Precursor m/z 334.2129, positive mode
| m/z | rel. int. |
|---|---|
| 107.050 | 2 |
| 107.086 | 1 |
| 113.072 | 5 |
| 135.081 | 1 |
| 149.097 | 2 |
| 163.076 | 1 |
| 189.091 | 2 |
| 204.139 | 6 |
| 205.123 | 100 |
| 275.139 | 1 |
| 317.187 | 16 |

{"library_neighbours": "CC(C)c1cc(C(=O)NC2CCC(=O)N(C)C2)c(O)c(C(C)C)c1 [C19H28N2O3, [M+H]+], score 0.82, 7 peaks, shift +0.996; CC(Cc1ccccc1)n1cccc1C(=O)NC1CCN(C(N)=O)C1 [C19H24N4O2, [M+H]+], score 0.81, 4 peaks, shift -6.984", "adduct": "[M+H]+", "formula": "C18H27N3O3", "fragments": "317.187 C18H25N2O3+, 205.123 C13H17O2+, 204.139 C13H18NO+, 113.072 C5H9N2O+", "neutral_losses": "H3N (ammonia) to 317.187", "groups": "amide, phenol, urea, benzene ring, pyrrolidine", "smiles": "CC(C)c1cc(C(=O)NC2CCN(C(N)=O)C2)c(O)c(C(C)C)c1", "instrument": "Bruker timsTOF Pro 2", "collision_energy": "40 eV", "ccs": "184.8"}
